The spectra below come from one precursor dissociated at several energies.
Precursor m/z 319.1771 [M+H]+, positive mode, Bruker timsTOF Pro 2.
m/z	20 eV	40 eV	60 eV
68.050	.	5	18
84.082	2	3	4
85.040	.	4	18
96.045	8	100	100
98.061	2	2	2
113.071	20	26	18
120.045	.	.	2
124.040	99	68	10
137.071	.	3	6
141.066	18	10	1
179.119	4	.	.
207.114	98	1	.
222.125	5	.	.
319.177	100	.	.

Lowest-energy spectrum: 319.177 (C16H23N4O3+) on top. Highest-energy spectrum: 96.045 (C5H6NO+) on top.
fragments: 207.114 C11H15N2O2+; 141.066 C6H9N2O2+; 124.040 C6H6NO2+; 113.071 C5H9N2O+; 96.045 C5H6NO+; 85.040 C3H5N2O+; 68.050 C4H6N+
formula: C16H22N4O3
smiles: CCn1cc(OC2CCCC2NC(=O)c2oc(C)nc2C)cn1
